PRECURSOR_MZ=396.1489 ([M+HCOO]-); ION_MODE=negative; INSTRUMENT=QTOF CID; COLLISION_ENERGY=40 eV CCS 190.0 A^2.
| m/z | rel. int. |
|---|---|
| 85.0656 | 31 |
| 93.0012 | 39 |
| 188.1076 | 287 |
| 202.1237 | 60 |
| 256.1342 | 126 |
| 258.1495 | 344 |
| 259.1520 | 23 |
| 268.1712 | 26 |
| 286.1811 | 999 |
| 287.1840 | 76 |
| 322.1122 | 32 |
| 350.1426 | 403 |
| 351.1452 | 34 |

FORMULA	C18H25NO4S
SMILES	CC1(C(=O)NCC2(O)CCS(=O)(=O)CC2)CCc2ccccc2C1
